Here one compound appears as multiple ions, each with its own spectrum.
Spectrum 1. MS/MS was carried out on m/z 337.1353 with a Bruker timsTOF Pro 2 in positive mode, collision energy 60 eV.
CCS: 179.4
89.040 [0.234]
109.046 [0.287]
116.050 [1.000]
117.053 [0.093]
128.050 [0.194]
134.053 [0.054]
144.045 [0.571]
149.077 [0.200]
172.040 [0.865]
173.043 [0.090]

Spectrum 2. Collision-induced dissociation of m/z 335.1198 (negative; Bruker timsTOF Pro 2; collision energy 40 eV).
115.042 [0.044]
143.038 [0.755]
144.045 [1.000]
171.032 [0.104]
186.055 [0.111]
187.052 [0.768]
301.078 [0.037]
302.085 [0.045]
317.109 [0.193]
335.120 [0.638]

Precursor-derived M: 336.1280 from 337.1353 as [M+H]+; 336.1271 from 335.1198 as [M-H]-.
formula	C20H17FN2O2
fragments	from the [M-H]- precursor, 317.109 C20H14FN2O-, 187.052 C10H7N2O2-, 186.055 C11H8NO2-, 144.045 C9H6NO-, 143.038 C9H5NO-
smiles	CC1c2ccc(F)cc2CCN1C(=O)c1c[nH]c2ccccc2c1=O
